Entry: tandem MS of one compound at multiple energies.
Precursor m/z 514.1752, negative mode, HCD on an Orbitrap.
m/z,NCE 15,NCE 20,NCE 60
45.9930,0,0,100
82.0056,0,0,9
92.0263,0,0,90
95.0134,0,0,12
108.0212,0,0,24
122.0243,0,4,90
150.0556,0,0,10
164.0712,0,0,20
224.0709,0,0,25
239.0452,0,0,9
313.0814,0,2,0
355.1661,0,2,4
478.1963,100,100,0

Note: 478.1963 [C26H28N3O6-] is the top peak at low CE, replaced by 45.9930 [NO2-] once the energy is high.
{"adduct": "[M+Cl]-", "formula": "C26H29N3O6", "class": "Pyridines and derivatives / Hydropyridines", "smiles": "COC(=O)C1=C(C)NC(C)=C(C(=O)OCCN(C)Cc2ccccc2)C1c1cccc([N+](=O)[O-])c1", "name": "Nicardipine"}
